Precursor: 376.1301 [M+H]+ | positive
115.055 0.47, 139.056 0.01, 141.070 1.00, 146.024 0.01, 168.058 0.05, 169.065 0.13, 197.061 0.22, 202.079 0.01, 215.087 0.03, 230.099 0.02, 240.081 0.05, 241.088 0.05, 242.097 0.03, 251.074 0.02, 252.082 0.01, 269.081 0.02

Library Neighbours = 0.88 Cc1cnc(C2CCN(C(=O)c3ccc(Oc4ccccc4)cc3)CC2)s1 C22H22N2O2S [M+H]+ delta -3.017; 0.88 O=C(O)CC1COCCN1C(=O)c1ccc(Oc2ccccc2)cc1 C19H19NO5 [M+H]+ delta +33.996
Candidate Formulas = C21H17N3O4 (+2.4 ppm), C26H17NO2 (-8.3 ppm), C12H24F2N3O4PS (+9.3 ppm); 106 CHNOPSFCl formulas within 10 ppm
Formula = C21H17N3O4
Fragments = 197.061 C13H9O2+, 169.065 C12H9O+, 141.070 C11H9+
Groups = amide; benzene ring
Smiles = NC(=O)c1cc(NC(=O)c2cccc(Oc3ccccc3)c2)cc(C(N)=O)c1
Name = 5-(3-phenoxybenzamido)benzene-1,3-dicarboxamide
Instrument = Bruker timsTOF Pro 2
Collision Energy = 60 eV
Ccs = 207.4
